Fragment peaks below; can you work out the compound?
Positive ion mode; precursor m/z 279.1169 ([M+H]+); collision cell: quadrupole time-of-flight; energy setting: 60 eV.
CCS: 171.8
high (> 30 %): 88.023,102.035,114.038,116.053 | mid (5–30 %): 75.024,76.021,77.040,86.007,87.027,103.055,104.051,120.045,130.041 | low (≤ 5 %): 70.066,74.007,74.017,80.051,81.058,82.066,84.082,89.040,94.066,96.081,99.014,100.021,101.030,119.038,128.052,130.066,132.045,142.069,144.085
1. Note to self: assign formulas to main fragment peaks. 116.053 C5H10NS+, 102.035 C7H4N+, 88.023 C3H6NS+
2. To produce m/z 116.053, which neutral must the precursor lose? C9H9NO2
3. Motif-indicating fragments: 77.040 = phenyl
4. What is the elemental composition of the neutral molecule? C14H18N2O2S
5. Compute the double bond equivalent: 7
6. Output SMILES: N#Cc1ccc(OCC(O)CN2CCSCC2)cc1
7. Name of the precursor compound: 4-[2-hydroxy-3-(thiomorpholin-4-yl)propoxy]benzonitrile
